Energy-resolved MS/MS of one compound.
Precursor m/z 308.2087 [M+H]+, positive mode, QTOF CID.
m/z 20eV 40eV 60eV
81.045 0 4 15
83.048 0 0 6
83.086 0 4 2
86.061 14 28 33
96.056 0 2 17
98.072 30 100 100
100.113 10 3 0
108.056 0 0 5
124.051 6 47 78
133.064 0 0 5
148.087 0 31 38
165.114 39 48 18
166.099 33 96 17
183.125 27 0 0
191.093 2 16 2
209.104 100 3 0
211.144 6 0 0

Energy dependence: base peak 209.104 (C9H13N4O2+) at low CE -> 98.072 (C4H8N3+) at high CE.
FORMULA: C15H25N5O2
SMILES: Cn1ccc(NC(=O)CCCNC(=O)NC2CCCCC2)n1
NAME: 4-[(cyclohexylcarbamoyl)amino]-N-(1-methyl-1H-pyrazol-3-yl)butanamide
